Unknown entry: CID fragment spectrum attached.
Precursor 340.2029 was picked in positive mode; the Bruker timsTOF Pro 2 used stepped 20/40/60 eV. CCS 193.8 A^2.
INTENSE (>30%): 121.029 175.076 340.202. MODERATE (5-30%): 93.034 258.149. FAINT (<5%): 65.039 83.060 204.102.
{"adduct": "[M+H]+", "formula": "C20H25N3O2", "smiles": "Cc1nccn1C1CCCN(C(=O)c2ccc(OCC3CC3)cc2)C1"}
